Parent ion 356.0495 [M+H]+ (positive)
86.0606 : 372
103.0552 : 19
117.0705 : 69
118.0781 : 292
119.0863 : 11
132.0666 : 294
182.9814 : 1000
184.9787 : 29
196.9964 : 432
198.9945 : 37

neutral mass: 355.0419
formula: C15H18BrNO4
fragments: 196.9964 C9H10Br+, 182.9814 C8H8Br+, 86.0606 C4H8NO+
groups: carboxylic acid; amide; benzene ring; morpholine; aryl bromide
smiles: c1(CCC(=O)N2CCOC(C(=O)O)C2)ccc(Br)c(C)c1
instrument: Bruker timsTOF Pro 2
collision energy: 40 eV
ccs: 172.6
